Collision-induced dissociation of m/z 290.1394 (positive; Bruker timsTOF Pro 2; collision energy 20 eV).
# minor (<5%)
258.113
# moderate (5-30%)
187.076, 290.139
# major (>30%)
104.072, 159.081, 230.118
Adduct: [M+H]+
Formula: C16H19NO4
Rdbe: 8
Smiles: COC(=O)C(C)NC(=O)Cc1coc2cc(C)c(C)cc12
